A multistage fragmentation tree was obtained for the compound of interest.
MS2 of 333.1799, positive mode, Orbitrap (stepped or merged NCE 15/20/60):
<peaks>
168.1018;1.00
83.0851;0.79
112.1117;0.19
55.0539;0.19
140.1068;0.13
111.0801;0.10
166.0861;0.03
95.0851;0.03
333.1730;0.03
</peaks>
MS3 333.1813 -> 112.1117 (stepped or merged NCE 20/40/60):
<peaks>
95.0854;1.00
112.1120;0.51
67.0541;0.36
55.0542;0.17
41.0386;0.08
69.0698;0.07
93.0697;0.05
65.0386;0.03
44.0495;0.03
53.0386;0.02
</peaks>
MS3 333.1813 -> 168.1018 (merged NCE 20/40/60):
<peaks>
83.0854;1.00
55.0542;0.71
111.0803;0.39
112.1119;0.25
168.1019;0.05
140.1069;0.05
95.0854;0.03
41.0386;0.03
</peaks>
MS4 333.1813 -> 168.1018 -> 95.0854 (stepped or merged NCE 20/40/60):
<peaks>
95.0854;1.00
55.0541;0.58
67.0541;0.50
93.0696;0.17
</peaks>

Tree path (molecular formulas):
C18H25N2O4+ -(C11H11NO4)-> C7H14N+
C18H25N2O4+ -(C9H11NO2)-> C9H14NO2+ -(C2H3NO2)-> C7H11+
Q: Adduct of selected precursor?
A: [M+H]+
Q: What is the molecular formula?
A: C18H24N2O4
Q: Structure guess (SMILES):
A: COC(=O)c1ccc(NC(=O)CNC(=O)C2CCCCC2)c(C)c1
Q: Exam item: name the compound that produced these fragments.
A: Methyl 4-(2-(cyclohexanecarboxamido)acetamido)-3-methylbenzoate
